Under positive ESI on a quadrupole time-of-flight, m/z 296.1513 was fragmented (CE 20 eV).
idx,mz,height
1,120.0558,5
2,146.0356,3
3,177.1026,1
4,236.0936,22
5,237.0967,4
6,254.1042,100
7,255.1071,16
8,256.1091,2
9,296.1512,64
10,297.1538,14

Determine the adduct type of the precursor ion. [M+H]+. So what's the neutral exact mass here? 295.1433. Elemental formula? C16H17N5O. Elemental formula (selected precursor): C16H18N5O+. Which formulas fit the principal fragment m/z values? 254.1042 C13H12N5O+; 236.0936 C13H10N5+; 120.0558 C6H6N3+. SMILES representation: CC(C)N(Cc1ccccn1)C(=O)c1cn2cccnc2n1.
